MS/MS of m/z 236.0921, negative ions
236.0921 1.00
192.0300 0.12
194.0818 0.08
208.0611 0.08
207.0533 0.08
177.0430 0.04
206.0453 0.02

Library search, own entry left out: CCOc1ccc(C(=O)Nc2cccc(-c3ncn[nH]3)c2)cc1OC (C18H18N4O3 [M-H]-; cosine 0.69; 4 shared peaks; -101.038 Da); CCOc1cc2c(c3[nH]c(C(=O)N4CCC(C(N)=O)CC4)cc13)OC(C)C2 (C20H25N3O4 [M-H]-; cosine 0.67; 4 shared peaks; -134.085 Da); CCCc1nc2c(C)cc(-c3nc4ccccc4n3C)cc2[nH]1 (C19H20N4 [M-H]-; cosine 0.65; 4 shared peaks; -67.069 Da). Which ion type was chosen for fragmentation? [M-H]-. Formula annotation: C12H15NO4. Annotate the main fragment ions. 208.0611 C10H10NO4-, 194.0818 C10H12NO3-, 192.0300 C9H6NO4-. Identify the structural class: Benzenoids > Benzene and substituted derivatives > Benzoic acids and derivatives. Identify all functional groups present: ester, amide, methoxy, benzene ring. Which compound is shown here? Ethopabate. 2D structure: c1(NC(C)=O)ccc(C(=O)OC)c(OCC)c1. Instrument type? Orbitrap ID-X. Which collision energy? 20% (normalized).
